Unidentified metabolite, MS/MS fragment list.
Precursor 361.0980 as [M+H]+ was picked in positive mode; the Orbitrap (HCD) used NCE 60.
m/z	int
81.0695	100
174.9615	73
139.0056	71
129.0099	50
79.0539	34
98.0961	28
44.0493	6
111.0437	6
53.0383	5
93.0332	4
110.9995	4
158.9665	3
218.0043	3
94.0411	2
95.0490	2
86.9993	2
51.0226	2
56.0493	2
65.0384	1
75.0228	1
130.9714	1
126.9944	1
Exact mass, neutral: 360.0911. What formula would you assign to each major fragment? 174.9615 C6H4ClO2S+, 111.0437 C6H7O2+, 110.9995 C6H4Cl+, 98.0961 C6H12N+, 81.0695 C6H9+, 79.0539 C6H7+, 53.0383 C4H5+, 44.0493 C2H6N+. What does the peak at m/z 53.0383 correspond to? C4H5+. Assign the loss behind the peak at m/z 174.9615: C9H18N2O2. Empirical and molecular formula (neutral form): C15H21ClN2O4S. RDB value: 6. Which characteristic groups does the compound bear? amide, alcohol, sulfonamide, benzene ring, aryl chloride. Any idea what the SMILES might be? CC(NS(=O)(=O)c1ccc(Cl)cc1)C(=O)NCC1(O)CCCC1.
